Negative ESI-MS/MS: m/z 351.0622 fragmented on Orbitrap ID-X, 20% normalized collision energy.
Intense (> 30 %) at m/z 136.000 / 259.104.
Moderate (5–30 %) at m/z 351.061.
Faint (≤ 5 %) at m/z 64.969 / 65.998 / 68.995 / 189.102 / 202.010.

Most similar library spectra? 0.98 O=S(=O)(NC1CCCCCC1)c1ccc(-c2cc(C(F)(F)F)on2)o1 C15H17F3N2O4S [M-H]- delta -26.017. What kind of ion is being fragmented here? [M-H]-. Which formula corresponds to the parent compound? C13H15F3N2O4S. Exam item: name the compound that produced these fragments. N-(3-METHYLBUTYL)-5-[5-(TRIFLUOROMETHYL)-1,2-OXAZOL-3-YL]FURAN-2-SULFONAMIDE. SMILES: CC(C)CCNS(=O)(=O)c1ccc(-c2cc(C(F)(F)F)on2)o1.
